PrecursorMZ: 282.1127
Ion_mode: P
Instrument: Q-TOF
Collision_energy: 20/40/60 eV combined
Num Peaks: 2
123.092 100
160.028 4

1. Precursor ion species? [M+H]+
2. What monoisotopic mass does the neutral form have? 281.1043
3. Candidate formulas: C11H21Cl2N3O (-2.6 ppm), C12H16ClN5O (+3.9 ppm), C10H12FN7O2 (+6.3 ppm), C11H20ClNO5 (+8.6 ppm); 28 CHNOPSFCl formulas within 10 ppm
4. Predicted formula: C12H16ClN5O
5. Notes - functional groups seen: methoxy; pyrazole; pyrimidine; aryl chloride
6. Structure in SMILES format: COc1ncc(Cl)c(NCc2c(C)nn(C)c2C)n1
